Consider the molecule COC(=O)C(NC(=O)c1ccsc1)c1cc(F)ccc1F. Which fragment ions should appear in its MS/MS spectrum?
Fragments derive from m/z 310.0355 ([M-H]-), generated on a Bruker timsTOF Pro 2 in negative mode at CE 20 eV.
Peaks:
```
MZ 214.013 INT 3 "C12H5FNS-"
MZ 230.006 INT 3
MZ 234.019 INT 32 "C12H6F2NS-"
MZ 250.015 INT 12 "C12H6F2NOS-"
MZ 258.003 INT 10 "C13H5FNO2S-"
MZ 278.010 INT 100 "C13H6F2NO2S-"
```
Ion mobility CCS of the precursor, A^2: 168.8
